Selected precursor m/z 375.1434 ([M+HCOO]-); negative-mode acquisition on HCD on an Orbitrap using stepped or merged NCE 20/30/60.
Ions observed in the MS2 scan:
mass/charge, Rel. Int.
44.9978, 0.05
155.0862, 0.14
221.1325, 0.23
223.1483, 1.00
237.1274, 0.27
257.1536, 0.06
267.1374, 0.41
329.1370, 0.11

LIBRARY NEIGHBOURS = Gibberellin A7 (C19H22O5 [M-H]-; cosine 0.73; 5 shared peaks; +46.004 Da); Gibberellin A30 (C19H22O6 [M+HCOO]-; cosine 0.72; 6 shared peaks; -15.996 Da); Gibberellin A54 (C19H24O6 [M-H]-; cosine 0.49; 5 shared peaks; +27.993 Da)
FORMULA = C19H22O5
FRAGMENTS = 329.1370 C19H21O5-, 267.1374 C18H19O2-, 257.1536 C17H21O2-, 237.1274 C17H17O-, 223.1483 C17H19-, 221.1325 C17H17-, 155.0862 C12H11-, 44.9978 CHO2-
NP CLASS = Terpenoids / Diterpenoids
SMILES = C=C1CC23CC1CCC2C1=CC2OC(=O)C(C)(C2O)C1C3C(=O)O
NAME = 13-Deoxy-Isogibberellic acid
REPORTED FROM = Spinacia oleracea
